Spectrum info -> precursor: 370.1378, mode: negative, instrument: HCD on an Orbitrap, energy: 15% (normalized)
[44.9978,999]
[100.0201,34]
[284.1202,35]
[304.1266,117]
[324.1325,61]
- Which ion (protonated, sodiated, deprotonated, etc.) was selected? [M+HCOO]-
- What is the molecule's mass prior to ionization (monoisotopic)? 325.1402
- What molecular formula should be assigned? C16H18F3N3O
- Key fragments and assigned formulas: 324.1325 C16H17F3N3O-; 304.1266 C16H16F2N3O-; 284.1202 C16H15FN3O-
- Rings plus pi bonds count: 8
- Groups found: amide, benzene ring, pyrazole, trifluoromethyl
- Proposed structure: Cn1nccc1-c1ccc(CCNC(=O)CCC(F)(F)F)cc1
